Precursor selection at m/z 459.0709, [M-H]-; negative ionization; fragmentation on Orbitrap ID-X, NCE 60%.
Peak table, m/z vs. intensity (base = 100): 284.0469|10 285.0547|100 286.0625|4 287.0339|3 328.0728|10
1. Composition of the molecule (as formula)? C25H16O9
2. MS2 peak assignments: 328.0728 C21H12O4-
3. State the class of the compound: 1-benzopyrans
4. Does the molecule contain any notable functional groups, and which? carboxylic acid, ester, lactone, benzene ring
5. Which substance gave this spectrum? 5-Carboxyfluorescein diacetate
6. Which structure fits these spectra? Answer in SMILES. CC(=O)Oc1ccc2c(c1)Oc1cc(OC(C)=O)ccc1C21OC(=O)c2cc(C(=O)O)ccc21
